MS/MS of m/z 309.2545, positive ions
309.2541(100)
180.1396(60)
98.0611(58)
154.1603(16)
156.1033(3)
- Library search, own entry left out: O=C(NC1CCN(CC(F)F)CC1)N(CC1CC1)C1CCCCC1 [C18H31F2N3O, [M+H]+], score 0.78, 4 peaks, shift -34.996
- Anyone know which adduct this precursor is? [M+H]+
- Theoretical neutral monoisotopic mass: 308.2464
- Formula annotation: C18H32N2O2
- Interpreted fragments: 180.1396 C11H18NO+; 156.1033 C8H14NO2+; 154.1603 C10H20N+; 98.0611 C5H8NO+
- What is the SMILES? O=C(NCCC1CCCOC1)N1CCCC1CC1CCCC1
- MS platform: Bruker timsTOF Pro 2
- Which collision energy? 20 eV
- CCS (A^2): 179.7
